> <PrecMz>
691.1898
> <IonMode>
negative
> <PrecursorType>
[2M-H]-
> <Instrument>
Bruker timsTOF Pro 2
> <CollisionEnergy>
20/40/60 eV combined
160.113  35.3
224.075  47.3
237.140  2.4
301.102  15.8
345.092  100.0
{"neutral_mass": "346.0987", "formula": "C17H18N2O4S", "fragments": "345.092 C17H17N2O4S-, 224.075 C11H14NO2S-, 160.113 C11H14N-", "smiles": "CC(C)C1CN(S(=O)(=O)c2cc(C(=O)O)ccn2)c2ccccc21"}
